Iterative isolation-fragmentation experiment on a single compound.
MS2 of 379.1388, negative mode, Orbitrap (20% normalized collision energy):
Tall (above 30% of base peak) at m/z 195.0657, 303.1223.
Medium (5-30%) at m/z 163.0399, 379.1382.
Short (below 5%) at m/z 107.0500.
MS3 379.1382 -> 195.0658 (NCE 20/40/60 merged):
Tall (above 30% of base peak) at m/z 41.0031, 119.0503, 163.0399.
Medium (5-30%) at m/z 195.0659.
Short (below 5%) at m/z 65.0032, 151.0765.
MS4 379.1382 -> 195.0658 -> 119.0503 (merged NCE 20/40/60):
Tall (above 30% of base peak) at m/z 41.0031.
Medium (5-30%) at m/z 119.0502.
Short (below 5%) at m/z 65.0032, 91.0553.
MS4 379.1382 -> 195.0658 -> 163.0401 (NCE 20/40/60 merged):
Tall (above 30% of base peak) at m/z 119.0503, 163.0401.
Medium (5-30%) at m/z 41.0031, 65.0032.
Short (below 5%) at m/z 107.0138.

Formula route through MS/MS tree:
C19H23O8- -(C9H12O4)-> C10H11O4- -(C2H4O3)-> C8H7O-
C19H23O8- -(C9H12O4)-> C10H11O4- -(CH4O)-> C9H7O3-
Adduct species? [M-H]-. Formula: C19H24O8. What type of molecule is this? Benzoic acids and derivatives. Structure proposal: COC(=O)c1c(C)cc(OC2=C(C)C(=O)C(O)C(C)(OC)C2O)c(C)c1O. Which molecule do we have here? methyl 4-(4,6-dihydroxy-5-methoxy-2,5-dimethyl-3-oxocyclohexen-1-yl)oxy-2-hydroxy-3,6-dimethylbenzoate.
